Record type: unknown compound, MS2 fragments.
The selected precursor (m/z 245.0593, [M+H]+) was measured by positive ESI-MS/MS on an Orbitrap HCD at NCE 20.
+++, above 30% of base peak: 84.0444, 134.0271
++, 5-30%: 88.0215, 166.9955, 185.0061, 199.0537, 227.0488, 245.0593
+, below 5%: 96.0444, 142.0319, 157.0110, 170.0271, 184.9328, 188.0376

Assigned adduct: [M+H]+. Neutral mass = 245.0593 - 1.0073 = 244.0520 Da.
5 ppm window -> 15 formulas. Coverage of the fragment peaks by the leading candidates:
C7H6F2N6O2 0.0 ppm, 75%
C9H12N2O4S +1.0 ppm, 80%
C7H14F2N2OS2 +1.9 ppm, 36%
C6H13FN2O5S -3.7 ppm, 69%
C10H5FN6O +4.7 ppm, 25%
C9H12N2O4S explains m/z 88.0215 as C3H6NS+, a fragment for which C7H6F2N6O2 has no subformula.
In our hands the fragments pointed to C9H12N2O4S: +1.0 ppm, RDBE 5.
The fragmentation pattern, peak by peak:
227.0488 C9H11N2O3S+, loss of water (H2O)
199.0537 C8H11N2O2S+, loss of formic acid (or H2O + CO) (CH2O2)
188.0376 C7H10NO3S+, loss of C2H3NO
134.0271 C4H8NO2S+, loss of C5H5NO2
88.0215 C3H6NS+, loss of C6H7NO4
84.0444 C4H6NO+, loss of C5H7NO3S
Best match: Pidotimod (C9H12N2O4S), SMILES O=C1CCC(C(=O)N2CSCC2C(=O)O)N1
